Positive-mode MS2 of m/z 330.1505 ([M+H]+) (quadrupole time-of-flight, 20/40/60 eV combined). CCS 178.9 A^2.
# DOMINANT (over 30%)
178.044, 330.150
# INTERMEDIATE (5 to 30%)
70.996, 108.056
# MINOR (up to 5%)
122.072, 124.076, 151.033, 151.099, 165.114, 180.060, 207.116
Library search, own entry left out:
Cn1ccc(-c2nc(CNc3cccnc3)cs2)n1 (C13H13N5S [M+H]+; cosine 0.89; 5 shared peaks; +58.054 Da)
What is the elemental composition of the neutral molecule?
C15H19N7S
What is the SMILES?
Cn1ccc(-c2nc(CN3CCC(c4ncn[nH]4)CC3)cs2)n1
